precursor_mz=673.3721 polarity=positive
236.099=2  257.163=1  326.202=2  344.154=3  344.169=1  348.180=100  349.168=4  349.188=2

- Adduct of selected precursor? [2M+Na]+
- exact_mass_neutral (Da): 325.1903
- Give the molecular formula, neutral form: C18H23N5O
- functional_groups: amide; tertiary amine; benzene ring; pyrrolidine
- Structural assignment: CN(C)C1CN(C(=O)c2cccc(C3CC3)c2)CC1n1ccnn1
- Which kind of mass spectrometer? Bruker timsTOF Pro 2
- Which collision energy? stepped 20/40/60 eV
- Collision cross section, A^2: 258.3
